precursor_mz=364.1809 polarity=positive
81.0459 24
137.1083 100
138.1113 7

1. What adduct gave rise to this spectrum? [M+H]+
2. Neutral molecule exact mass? 363.1729
3. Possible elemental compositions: C25H21N3 (+0.2 ppm), C9H27ClFN9OS (+1.2 ppm), C17H25N5O2S (+2.0 ppm), C16H29NO6S (+5.7 ppm), C14H27Cl2N7 (+8.6 ppm); 55 CHNOPSFCl formulas within 10 ppm
4. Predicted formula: C17H25N5O2S
5. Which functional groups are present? tertiary amine, sulfonamide, pyridine, piperazine, pyrazole
6. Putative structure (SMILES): CC(C)(C)n1cc(CN2CCN(S(=O)(=O)c3cccnc3)CC2)cn1
7. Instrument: Bruker timsTOF Pro 2
8. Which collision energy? 20 eV
9. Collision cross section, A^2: 191.2
